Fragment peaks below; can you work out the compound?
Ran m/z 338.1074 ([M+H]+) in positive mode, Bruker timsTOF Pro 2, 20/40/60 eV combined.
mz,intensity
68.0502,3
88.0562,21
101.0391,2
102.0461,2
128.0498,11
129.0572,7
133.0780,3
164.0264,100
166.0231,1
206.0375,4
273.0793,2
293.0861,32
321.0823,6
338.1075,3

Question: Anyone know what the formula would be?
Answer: C16H17ClFN3O2
Question: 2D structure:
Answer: NC(=O)C1CC(F)CN1C(=O)CCn1ccc2cc(Cl)ccc21
